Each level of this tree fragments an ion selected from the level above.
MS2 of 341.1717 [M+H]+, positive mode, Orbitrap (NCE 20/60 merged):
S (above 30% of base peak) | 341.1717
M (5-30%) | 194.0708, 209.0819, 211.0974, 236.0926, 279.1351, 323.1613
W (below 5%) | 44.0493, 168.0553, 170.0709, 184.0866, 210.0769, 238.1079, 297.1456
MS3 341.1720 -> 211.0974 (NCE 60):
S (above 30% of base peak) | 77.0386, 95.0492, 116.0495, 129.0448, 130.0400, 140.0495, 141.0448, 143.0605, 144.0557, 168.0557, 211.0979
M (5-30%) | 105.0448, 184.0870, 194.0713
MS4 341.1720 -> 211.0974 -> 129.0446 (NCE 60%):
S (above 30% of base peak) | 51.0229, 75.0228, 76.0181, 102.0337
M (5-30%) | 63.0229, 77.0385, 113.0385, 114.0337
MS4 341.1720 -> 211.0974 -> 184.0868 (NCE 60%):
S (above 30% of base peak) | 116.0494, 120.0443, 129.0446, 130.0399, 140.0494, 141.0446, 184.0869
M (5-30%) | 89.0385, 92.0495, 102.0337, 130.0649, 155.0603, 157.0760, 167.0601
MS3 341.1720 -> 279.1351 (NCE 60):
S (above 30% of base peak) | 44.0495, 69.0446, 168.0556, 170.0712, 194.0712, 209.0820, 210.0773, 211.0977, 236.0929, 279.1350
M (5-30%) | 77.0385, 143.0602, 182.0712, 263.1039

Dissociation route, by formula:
C17H21N6O2+ -(C2H6O2)-> C15H15N6+
formula: C17H20N6O2
smiles: OCCNc1nc(N2CCOCC2)c2cnn(-c3ccccc3)c2n1
